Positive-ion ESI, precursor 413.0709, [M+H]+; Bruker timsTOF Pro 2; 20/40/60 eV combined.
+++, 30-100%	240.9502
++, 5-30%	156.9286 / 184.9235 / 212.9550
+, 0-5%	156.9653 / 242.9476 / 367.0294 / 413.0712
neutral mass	412.0634
formula	C17H21BrN2O5
fragments	367.0294 C15H16BrN2O4+, 240.9502 C9H6BrO3+, 212.9550 C8H6BrO2+, 184.9235 C6H2BrO2+, 156.9286 C5H2BrO+
neutral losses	C2H6O (ethanol) to 367.0294
smiles	CCOC(=O)N1CCC(NC(=O)c2cc(Br)c3c(c2)OCCO3)CC1
name	ethyl 4-(8-bromo-2,3-dihydro-1,4-benzodioxine-6-amido)piperidine-1-carboxylate
